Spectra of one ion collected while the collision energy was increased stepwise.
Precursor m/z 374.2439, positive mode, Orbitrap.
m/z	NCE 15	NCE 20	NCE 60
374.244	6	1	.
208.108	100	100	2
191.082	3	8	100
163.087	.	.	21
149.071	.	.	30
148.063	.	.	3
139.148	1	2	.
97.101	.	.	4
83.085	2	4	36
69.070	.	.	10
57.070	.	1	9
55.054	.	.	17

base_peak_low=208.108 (C10H14N3O2+); base_peak_high=191.082 (C10H11N2O2+)
Adduct: [M+H]+
Formula: C21H31N3O3
Smiles: COc1ccc2c(c1)n(CCN)c(=O)n2C(=O)C1CC(C)CCC1C(C)C
